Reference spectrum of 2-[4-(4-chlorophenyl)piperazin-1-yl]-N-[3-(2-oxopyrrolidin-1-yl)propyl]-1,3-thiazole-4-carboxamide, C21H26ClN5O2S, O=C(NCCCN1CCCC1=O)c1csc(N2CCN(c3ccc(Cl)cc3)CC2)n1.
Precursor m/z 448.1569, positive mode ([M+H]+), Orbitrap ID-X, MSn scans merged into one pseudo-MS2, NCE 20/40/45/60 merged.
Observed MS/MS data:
strong (>30%): 448.1560 [C21H27ClN5O2S+] 324.0566 278.0513 [C13H13ClN3S+] 126.0911 [C7H12NO+] 98.0599 [C5H8NO+] 70.0650 [C4H8N+] 69.0334 [C4H5O+]
medium (5-30%): 179.0495 138.0104 [C7H5ClN+] 125.1071 [C7H13N2+] 97.0759 [C5H9N2+] 68.0493 [C4H6N+] 41.0386 [C3H5+]
weak (<5%): 363.1033 [C17H20ClN4OS+] 195.0682 [C10H12ClN2+] 178.0418 [C10H9ClN+] 166.0417 [C9H9ClN+] 139.0056 43.0542 [C3H7+] 42.0338 [C2H4N+]
